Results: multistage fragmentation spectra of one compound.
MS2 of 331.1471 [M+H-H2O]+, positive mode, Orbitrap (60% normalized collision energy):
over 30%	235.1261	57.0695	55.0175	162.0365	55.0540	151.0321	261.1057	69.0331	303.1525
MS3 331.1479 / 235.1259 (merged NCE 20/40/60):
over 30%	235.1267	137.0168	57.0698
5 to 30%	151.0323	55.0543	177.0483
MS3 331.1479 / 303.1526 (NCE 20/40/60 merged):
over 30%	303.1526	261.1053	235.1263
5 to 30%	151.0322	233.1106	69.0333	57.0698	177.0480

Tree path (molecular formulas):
C18H23N2O2S+, minus C5H4O2 gives C13H19N2S+
C18H23N2O2S+, minus CO gives C17H23N2OS+
1. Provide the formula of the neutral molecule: C18H24N2O3S
2. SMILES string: CC(C)(C)C1CCc2c(sc(NC(=O)CCCC(=O)O)c2C#N)C1
